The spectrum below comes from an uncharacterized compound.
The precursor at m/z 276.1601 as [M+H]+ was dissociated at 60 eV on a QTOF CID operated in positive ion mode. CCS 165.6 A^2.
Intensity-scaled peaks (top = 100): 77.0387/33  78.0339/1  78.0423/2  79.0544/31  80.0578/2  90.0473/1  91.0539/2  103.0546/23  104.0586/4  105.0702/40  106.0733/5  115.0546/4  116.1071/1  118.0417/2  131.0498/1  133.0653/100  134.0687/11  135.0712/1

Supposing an [M+H]+ ion, M works out to 276.1601 - 1.0073 = 275.1528 Da.
Mass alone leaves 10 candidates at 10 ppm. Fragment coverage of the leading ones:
C9H21N7OS 0.0 ppm, 40%
C16H21NO3 +2.5 ppm, 89%
C10H22N5O2P +6.2 ppm, 43%
C14H18FN5 -6.5 ppm, 50%
C9H18FN7O2 +8.1 ppm, 44%
Top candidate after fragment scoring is C16H21NO3 at +2.5 ppm with RDBE 7.
The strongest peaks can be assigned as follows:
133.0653 C9H9O+, loss of C7H13NO2
115.0546 C9H7+, loss of C7H15NO3
105.0702 C8H9+, loss of C8H13NO3
103.0546 C8H7+, loss of C8H15NO3
79.0544 C6H7+, loss of C10H15NO3
77.0387 C6H5+, loss of C10H17NO3; phenyl
Substructures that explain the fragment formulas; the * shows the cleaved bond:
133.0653 *Cc1ccc2c(c1)CCO2
This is 2-(2,3-dihydro-1-benzofuran-5-yl)-1-(2,5-dimethylmorpholin-4-yl)ethan-1-one (C16H21NO3): CC1CN(C(=O)Cc2ccc3c(c2)CCO3)C(C)CO1
